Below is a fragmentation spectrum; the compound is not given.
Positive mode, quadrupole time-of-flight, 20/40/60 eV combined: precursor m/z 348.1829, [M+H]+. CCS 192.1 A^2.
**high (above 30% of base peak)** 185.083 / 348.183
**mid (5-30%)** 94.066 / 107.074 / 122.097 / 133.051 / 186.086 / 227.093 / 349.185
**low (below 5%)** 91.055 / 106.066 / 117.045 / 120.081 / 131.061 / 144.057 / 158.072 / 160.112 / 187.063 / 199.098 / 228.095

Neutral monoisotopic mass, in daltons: 347.1746. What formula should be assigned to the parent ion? C20H22N5O+. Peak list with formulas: 227.093 C12H11N4O+, 185.083 C10H9N4+, 122.097 C8H12N+. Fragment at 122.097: C8H12N+. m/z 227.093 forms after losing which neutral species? C8H11N. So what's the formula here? C20H21N5O. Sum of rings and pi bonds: 13. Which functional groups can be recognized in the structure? amide; nitrile; benzene ring; pyrazole; pyrimidine. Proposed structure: Cc1ccc(N(C)C(=O)CCc2c(C)nc3c(C#N)cnn3c2C)cc1. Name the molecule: 3-{3-cyano-5,7-dimethylpyrazolo[1,5-a]pyrimidin-6-yl}-N-methyl-N-(4-methylphenyl)propanamide.
